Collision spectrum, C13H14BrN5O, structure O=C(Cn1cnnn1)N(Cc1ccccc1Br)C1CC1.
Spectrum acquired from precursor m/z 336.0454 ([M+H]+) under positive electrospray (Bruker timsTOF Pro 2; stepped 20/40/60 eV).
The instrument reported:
m/e                       Relative intensity [%]    ion
-----------------------------------------------------------------------------
89.038                    20                        C7H5+
90.046                    33                        C7H6+
168.965                   100                       C7H6Br+
199.990                   2
308.039                   5
